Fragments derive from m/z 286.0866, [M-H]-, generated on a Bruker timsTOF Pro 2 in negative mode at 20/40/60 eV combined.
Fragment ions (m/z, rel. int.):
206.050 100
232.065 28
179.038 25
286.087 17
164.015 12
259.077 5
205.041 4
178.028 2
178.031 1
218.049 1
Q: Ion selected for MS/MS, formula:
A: C14H13ClN5-
Q: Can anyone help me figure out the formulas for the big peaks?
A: 206.050 C10H9ClN3-, 205.041 C10H8ClN3-, 179.038 C9H8ClN2-
Q: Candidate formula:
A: C14H14ClN5
Q: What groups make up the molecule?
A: aniline nitrogen; benzene ring; imidazole; pyrazole; aryl chloride
Q: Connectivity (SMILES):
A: Cc1c(NCc2ncc[nH]2)cnn1-c1cccc(Cl)c1
Q: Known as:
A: 1-(3-chlorophenyl)-N-[(1H-imidazol-2-yl)methyl]-5-methyl-1H-pyrazol-4-amine
